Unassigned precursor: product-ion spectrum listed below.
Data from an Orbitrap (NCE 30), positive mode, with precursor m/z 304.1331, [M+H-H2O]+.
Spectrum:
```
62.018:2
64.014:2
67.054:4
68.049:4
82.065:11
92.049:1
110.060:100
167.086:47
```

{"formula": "C20H19NO3", "smiles": "O=C(Cc1ccc(-c2ccccc2)cc1)NCC(O)c1ccoc1"}
